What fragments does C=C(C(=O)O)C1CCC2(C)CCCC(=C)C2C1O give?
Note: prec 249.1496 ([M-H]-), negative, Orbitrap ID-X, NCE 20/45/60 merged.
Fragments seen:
    97.0655, 5
    135.0812, 24
    189.1279, 2
    205.1589, 37
    249.1481, 100
